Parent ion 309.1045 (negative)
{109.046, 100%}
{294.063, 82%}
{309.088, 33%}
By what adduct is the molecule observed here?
[M-H]-
What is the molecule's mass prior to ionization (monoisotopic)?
310.1118
Formula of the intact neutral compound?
C18H15FN2O2
Major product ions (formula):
109.046 C7H6F-
Neutral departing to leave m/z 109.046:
C11H8N2O2
Annotation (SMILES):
O=C(Cc1ccc(F)cc1)NCc1ccc(-c2ccoc2)nc1
Instrument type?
Orbitrap ID-X
Collision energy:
NCE 30%
